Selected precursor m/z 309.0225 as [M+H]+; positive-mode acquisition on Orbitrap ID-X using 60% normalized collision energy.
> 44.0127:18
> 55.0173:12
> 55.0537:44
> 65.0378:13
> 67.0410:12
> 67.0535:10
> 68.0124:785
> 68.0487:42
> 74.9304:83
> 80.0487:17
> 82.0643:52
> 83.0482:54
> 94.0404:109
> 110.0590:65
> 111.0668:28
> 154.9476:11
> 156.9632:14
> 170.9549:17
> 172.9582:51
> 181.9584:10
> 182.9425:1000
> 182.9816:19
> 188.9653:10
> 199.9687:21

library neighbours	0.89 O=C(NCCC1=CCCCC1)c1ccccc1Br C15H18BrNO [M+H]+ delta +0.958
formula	C13H13BrN2O2
precursor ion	C13H14BrN2O2+
smiles	O=C1C=C(NNC(=O)c2ccccc2Br)CCC1
